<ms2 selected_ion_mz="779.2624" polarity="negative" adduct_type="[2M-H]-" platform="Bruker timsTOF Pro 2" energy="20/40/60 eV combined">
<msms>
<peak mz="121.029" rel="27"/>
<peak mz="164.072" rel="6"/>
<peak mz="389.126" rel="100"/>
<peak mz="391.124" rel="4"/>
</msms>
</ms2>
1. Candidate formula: C20H23ClN2O4
2. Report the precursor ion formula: C40H45Cl2N4O8-
3. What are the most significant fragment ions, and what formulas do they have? 164.072 C9H10NO2-
4. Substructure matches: phenol; urea; benzene ring; aryl chloride
5. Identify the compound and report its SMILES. CCOc1ccc(Cl)cc1CCNC(=O)N1CCOc2cc(O)ccc2C1
